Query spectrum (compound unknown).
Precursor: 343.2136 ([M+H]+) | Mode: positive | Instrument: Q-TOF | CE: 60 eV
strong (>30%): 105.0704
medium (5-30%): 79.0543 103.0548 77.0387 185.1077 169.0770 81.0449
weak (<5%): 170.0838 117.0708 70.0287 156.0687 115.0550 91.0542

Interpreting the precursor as [M+H]+ gives M = 343.2136 - 1.0073, i.e. 342.2063 Da.
Elemental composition C19H26N4O2 (+2.2 ppm, RDBE 9), picked from 33 formulas within 10 ppm.
Main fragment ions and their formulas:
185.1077 C12H13N2+, loss of C7H14N2O2
169.0770 C11H9N2+, loss of C8H18N2O2
105.0704 C8H9+, loss of C11H18N4O2
103.0548 C8H7+, loss of C11H20N4O2
81.0449 C4H5N2+, loss of C15H22N2O2
79.0543 C6H7+, loss of C13H20N4O2
77.0387 C6H5+, loss of C13H22N4O2; phenyl
What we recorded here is 3-ethyl-N-{[1-(2-phenylethyl)-1H-imidazol-2-yl]methyl}morpholine-4-carboxamide, with formula C19H26N4O2 and SMILES CCC1COCCN1C(=O)NCc1nccn1CCc1ccccc1.
